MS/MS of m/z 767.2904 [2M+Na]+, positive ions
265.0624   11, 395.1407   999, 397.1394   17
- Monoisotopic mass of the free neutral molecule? 372.1508
- What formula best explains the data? C20H24N2O3S
- What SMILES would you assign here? Cc1ccc(S(C)(=O)=O)cc1NCC(=O)NC1CCCc2ccccc21
- Which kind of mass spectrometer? Bruker timsTOF Pro 2
- Which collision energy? 60 eV
- Collision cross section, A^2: 264.5
